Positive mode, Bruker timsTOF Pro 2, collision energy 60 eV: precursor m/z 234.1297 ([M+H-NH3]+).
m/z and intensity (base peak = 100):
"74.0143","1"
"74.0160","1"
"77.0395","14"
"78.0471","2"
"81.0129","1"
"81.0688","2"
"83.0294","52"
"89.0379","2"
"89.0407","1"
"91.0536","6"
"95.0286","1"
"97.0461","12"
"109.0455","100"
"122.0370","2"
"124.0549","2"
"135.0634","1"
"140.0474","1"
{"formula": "C14H19FN2O", "groups": "amide, secondary amine, benzene ring, aryl fluoride", "smiles": "NC(=O)C1CCCCC1NCc1ccccc1F", "name": "2-{[(2-fluorophenyl)methyl]amino}cyclohexane-1-carboxamide"}
